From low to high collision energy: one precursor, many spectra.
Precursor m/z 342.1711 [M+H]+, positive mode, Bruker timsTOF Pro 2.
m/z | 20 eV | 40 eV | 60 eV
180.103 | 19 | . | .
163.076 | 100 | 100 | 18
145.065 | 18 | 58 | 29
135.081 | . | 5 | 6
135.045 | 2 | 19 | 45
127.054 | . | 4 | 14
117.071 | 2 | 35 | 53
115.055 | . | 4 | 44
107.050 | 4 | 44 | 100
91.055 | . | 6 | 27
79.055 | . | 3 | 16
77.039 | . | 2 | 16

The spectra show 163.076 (C10H11O2+) as the strongest signal at low energy, with 107.050 (C7H7O+) taking its place at high energy.
{"fragments": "180.103 C10H14NO2+; 163.076 C10H11O2+; 145.065 C10H9O+; 135.045 C8H7O2+; 127.054 C10H7+; 117.071 C9H9+; 115.055 C9H7+; 107.050 C7H7O+", "formula": "C20H23NO4", "smiles": "OCC1(NCc2cccc3c2OCCCO3)CCOc2ccccc21"}
